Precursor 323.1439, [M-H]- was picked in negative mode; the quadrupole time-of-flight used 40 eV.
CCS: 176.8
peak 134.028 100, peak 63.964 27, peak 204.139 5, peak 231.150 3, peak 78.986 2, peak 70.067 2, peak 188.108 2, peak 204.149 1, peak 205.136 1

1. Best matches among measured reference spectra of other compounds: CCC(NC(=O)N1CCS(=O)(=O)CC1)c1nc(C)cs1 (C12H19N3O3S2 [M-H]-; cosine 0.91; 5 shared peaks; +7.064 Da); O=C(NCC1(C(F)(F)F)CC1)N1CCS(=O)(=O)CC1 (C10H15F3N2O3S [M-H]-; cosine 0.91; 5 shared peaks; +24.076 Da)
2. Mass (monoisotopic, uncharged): 324.1508
3. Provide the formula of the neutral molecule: C16H24N2O3S
4. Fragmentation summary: 204.139 C13H18NO-, 134.028 C4H8NO2S-, 63.964 O2S-
5. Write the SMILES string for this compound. CC(C)(CNC(=O)N1CCS(=O)(=O)CC1)Cc1ccccc1
